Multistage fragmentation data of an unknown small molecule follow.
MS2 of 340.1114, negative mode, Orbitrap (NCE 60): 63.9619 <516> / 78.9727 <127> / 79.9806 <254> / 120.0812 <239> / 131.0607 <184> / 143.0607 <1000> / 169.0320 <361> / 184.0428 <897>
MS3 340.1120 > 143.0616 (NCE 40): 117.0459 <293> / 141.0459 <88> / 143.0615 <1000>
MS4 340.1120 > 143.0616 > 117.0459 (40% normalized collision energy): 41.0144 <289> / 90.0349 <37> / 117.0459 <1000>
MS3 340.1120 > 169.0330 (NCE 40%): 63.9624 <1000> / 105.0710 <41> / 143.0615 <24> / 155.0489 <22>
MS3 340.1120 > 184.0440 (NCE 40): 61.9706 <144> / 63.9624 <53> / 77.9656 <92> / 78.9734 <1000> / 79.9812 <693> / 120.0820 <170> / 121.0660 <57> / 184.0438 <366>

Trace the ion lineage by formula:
C18H18N3O2S- -(C9H11NO2S)-> C9H7N2- -(C2H2)-> C7H5N2-
C18H18N3O2S- -(C10H9N3)-> C8H9O2S-
C18H18N3O2S- -(C10H8N2)-> C8H10NO2S-
Adduct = [M-H]-
Formula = C18H19N3O2S
Smiles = c1cc(C)c(S(=O)(=O)N2CC(c3nc4ccccc4[nH]3)C2)cc1C
